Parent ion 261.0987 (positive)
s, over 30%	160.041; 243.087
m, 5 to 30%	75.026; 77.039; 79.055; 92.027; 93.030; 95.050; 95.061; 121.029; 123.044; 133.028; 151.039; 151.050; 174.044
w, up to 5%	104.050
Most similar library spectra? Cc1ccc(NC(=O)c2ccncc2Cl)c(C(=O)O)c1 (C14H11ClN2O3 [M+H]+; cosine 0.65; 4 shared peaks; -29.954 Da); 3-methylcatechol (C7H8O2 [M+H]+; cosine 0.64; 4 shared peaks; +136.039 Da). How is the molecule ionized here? [M+H]+. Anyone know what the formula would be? C12H12N4O3. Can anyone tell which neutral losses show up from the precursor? H2O (water) to 243.087. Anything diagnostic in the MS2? 77.039 = phenyl. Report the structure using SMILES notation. O=C(O)c1cccc(OCc2nnnn2C2CC2)c1. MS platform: Bruker timsTOF Pro 2. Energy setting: 20/40/60 eV combined. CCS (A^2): 219.9.
